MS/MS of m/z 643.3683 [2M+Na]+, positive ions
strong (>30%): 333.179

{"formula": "C16H26N2O4", "instrument": "Bruker timsTOF Pro 2", "collision_energy": "40 eV", "ccs": "245.1"}
